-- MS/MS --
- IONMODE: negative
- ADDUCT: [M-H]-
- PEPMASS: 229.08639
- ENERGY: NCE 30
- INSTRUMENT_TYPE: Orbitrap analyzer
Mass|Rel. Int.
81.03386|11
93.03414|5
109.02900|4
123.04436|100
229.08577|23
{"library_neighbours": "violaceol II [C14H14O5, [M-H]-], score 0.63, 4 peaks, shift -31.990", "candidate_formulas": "C9H15ClN4O (+1.0 ppm), C12H16F2S (-1.8 ppm), C14H14O3 (-2.7 ppm), C5H16FN4O3P (-3.2 ppm), C6H16ClFN4O2 (-4.0 ppm); 8 CHNOPSFCl formulas within 5 ppm", "formula": "C14H14O3", "precursor_ion": "C14H13O3-", "class": "Stilbenes", "np_class": "Shikimates and Phenylpropanoids; Stilbenoids; Monomeric stilbenes", "name": "Dihydroresveratrol", "smiles": "Oc1ccc(CCc2cc(O)cc(O)c2)cc1", "reported_from": "Hydrangea serrata, Hydrangea macrophylla"}
